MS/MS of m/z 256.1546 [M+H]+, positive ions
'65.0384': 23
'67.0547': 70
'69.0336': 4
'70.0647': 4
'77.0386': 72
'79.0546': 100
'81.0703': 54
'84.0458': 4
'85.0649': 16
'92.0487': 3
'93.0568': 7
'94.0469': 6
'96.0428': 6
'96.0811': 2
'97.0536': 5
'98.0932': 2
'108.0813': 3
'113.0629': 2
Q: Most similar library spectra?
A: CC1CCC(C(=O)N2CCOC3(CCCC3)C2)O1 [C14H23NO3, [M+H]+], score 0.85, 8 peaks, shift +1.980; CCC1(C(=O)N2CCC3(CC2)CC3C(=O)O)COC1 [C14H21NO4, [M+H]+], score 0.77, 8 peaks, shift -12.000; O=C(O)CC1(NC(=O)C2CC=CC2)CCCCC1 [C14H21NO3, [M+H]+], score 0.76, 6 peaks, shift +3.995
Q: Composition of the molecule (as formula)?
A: C13H21NO4
Q: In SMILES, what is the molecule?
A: O=C(O)C(CNC(=O)C1CCCOC1)CC1CC1
Q: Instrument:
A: Bruker timsTOF Pro 2
Q: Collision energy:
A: 60 eV
Q: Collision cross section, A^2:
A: 159.0
